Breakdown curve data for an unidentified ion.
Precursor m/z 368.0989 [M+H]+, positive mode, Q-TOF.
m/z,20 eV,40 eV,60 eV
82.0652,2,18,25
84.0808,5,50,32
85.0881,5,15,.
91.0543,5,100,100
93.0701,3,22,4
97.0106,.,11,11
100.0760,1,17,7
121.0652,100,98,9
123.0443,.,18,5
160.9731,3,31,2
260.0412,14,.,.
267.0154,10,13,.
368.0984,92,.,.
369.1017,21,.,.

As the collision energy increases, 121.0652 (C8H9O+) gives way to 91.0543 (C7H7+) as the dominant ion.
{"fragments": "260.0412 C10H14NO3S2+; 160.9731 C5H5O2S2+; 123.0443 C7H7O2+; 121.0652 C8H9O+; 100.0760 C5H10NO+; 93.0701 C7H9+; 91.0543 C7H7+; 84.0808 C5H10N+", "formula": "C17H21NO4S2", "smiles": "COc1ccccc1COC1CCN(S(=O)(=O)c2ccsc2)CC1"}
